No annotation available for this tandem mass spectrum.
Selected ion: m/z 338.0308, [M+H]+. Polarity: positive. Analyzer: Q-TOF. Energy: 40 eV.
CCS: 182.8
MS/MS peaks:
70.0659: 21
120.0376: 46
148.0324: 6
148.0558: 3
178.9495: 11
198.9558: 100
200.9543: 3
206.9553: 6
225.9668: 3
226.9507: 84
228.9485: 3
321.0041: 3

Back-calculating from [M+H]+, 338.0308 - 1.0073 yields a neutral mass of 337.0235 Da.
Elemental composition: C14H13BrFN3O, +2.7 ppm, RDBE 9.
Which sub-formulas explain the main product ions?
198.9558 C8H5BrF+, loss of C6H9N3O
178.9495 C8H4Br+, loss of C6H10FN3O
120.0376 C8H5F+, loss of C6H9BrN3O
70.0659 C4H8N+, loss of C10H6BrFN2O
Pieces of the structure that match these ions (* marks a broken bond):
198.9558 *C=Cc1cc(Br)ccc1F
178.9495 *C=Cc1cc(Br)ccc1*
120.0376 *C=Cc1cc(*)ccc1F
70.0659 *C1(N)CCC1
Conclusion: 1-{5-[2-(5-bromo-2-fluorophenyl)ethenyl]-1,2,4-oxadiazol-3-yl}cyclobutan-1-amine, C14H13BrFN3O, NC1(c2noc(C=Cc3cc(Br)ccc3F)n2)CCC1.
